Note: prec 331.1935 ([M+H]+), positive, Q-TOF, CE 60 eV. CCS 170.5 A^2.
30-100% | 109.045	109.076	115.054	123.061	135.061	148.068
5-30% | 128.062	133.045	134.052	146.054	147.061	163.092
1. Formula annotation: C18H23FN4O
2. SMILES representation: O=C(NCCc1cnn(C)c1)NC1c2cccc(F)c2CCC1C
